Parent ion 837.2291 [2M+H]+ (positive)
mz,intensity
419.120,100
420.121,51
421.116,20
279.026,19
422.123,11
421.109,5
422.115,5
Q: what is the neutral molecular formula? C21H23ClN2O3S
Structure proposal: CCc1onc(C)c1CNC(c1ccc(Cl)cc1)c1cccc(S(C)(=O)=O)c1
Name: [(4-chlorophenyl)(3-methanesulfonylphenyl)methyl][(5-ethyl-3-methyl-1,2-oxazol-4-yl)methyl]amine
Which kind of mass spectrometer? Bruker timsTOF Pro 2
Which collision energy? 20 eV
CCS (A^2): 272.4
